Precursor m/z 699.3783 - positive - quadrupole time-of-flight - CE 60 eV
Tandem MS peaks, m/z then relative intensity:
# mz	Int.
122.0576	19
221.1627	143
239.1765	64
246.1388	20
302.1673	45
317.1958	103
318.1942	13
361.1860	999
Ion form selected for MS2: [2M+Na]+. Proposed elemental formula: C16H26N4O4. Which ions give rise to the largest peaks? 221.1627 C11H22N2NaO+. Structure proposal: Cc1nn(CC(=O)N2CC3(CCCC3)OCC2CN(C)C)c(=O)o1.
